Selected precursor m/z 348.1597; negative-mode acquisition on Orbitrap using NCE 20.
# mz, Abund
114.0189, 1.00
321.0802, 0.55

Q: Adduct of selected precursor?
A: [M+Cl]-
Q: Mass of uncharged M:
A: 313.1903
Q: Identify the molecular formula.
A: C17H23N5O
Q: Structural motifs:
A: amide, benzene ring
Q: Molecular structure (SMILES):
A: O=C(CCC1CCCC1)NCc1nnnn1-c1ccc(C)cc1
